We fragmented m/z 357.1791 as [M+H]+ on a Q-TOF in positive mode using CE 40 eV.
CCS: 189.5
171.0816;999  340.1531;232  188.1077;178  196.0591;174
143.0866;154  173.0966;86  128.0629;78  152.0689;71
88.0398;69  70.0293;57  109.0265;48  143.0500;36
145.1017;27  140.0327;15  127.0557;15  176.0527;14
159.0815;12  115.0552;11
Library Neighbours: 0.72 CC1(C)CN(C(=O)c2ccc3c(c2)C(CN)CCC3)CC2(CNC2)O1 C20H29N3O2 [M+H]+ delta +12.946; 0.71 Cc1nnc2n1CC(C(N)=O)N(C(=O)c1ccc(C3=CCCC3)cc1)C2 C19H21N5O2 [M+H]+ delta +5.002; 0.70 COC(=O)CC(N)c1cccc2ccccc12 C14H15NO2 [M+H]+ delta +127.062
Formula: C18H23F3N2O2
Fragments: 340.1531 C18H21F3NO2+, 196.0591 C7H9F3NO2+, 173.0966 C12H13O+, 152.0689 C6H9F3N+, 109.0265 C4H4F3+, 88.0398 C3H6NO2+, 70.0293 C3H4NO+
Groups: amide, primary amine, benzene ring, morpholine, trifluoromethyl
Smiles: FC(F)(F)C1OCCN(C(=O)c2ccc3c(c2)C(CN)CCC3)C1C
